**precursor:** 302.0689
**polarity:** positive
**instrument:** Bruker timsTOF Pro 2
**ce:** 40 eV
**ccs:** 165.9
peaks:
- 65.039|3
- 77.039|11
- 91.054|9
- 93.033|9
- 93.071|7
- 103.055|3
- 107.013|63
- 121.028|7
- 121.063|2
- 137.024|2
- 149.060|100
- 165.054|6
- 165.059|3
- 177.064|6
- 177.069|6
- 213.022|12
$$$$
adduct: [M+H]+
neutral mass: 301.0620
formula: C12H15NO6S
precursor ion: C12H16NO6S+
fragments: 213.022 C9H9O4S+; 149.060 C9H9O2+; 107.013 C6H3O2+
diagnostic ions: 77.039 = phenyl
rdbe: 6
smiles: O=C(O)CCNS(=O)(=O)c1ccc2c(c1)OCCCO2
